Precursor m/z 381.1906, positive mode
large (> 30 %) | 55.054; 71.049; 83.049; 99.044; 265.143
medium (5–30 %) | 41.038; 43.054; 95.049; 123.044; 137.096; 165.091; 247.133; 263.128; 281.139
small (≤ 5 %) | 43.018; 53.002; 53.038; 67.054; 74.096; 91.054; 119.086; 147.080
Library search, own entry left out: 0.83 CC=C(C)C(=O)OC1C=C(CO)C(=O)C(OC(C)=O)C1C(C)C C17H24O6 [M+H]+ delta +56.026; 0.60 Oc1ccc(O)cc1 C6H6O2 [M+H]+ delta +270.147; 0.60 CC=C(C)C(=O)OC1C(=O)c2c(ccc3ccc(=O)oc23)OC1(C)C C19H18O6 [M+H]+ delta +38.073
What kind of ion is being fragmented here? [M+H]+
Monoisotopic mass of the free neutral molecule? 380.1835
Formula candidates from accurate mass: C20H28O7 (-0.5 ppm), C21H27ClF2N2 (+0.6 ppm), C11H25ClF4N8 (+1.7 ppm); 37 CHNOPSFCl formulas within 5 ppm
Which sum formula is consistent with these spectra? C20H28O7
Elemental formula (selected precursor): C20H29O7+
Main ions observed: 265.143 C15H21O4+; 99.044 C5H7O2+; 83.049 C5H7O+; 71.049 C4H7O+; 55.054 C4H7+
Class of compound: Prenol lipids / Monoterpenoids
How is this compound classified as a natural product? Terpenoids; Sesquiterpenoids; Germacrane sesquiterpenoids
SMILES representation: CC=C(C)C(=O)OC1C=C(CO)C(=O)C(OC(=O)C(C)=CCO)C1C(C)C
Which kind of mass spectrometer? Orbitrap ID-X
Energy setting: stepped or merged NCE 15/20/60
